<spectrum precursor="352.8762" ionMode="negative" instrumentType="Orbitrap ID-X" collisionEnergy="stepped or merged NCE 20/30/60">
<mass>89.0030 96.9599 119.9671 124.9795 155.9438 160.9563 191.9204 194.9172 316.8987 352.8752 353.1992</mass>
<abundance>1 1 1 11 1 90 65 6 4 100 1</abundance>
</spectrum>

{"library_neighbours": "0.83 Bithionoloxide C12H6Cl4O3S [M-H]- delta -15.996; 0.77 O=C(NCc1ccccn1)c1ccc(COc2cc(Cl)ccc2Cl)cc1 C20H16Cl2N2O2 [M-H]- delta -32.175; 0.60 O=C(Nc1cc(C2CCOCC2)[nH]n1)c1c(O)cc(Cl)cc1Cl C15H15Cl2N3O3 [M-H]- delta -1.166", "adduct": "[M-H]-", "formula": "C12H6Cl4O2S", "precursor_ion": "C12H5Cl4O2S-", "smiles": "Oc1c(Cl)cc(Cl)cc1Sc1cc(Cl)cc(Cl)c1O", "name": "bithionol"}
